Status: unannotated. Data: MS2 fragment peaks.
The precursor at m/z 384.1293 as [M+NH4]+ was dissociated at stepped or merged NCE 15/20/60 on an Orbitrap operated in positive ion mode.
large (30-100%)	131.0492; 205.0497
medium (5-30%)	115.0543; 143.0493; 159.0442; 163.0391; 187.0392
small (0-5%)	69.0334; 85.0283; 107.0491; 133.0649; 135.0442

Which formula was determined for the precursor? C17H22NO9+. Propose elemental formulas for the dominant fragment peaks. 205.0497 C11H9O4+; 187.0392 C11H7O3+; 131.0492 C9H7O+. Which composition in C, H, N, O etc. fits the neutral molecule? C17H18O9. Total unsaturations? 9. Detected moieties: carboxylic acid, alcohol, glycoside, benzene ring, furan. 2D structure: O=C(O)C=Cc1ccc2occc2c1OC1OC(CO)C(O)C(O)C1O.
